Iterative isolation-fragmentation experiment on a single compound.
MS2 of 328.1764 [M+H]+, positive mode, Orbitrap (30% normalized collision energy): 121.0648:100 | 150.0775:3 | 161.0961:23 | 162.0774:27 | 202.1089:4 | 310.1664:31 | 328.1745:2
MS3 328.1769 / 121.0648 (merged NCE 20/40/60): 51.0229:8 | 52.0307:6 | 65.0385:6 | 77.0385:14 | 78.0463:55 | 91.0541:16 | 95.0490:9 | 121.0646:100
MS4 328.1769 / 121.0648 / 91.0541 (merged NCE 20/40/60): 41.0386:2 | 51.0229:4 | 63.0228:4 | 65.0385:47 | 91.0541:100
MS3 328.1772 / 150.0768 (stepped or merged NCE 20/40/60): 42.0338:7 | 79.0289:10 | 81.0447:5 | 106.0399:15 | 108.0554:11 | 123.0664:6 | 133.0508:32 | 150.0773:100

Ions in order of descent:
C17H22N5O2+, minus C9H13N5O gives C8H9O+, minus CH2O gives C7H7+
C17H22N5O2+, minus C11H14O2 gives C6H8N5+
Formula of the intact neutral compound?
C17H21N5O2
Best-matching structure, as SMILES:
COc1ccc(CC(C)(O)CNc2ncnc3c2ncn3C)cc1
